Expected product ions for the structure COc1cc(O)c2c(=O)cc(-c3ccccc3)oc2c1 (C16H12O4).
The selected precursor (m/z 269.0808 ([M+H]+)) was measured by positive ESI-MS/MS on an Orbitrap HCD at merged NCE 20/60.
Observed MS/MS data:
mz RA ion
269.081 100.0 C16H13O4+
226.063 56.0 C14H10O3+
124.015 8.9
167.034 8.0
254.058 6.0 C15H10O4+
197.060 5.6
171.044 3.7
129.033 3.5 C9H5O+
103.054 3.4
181.065 3.1
152.062 2.8
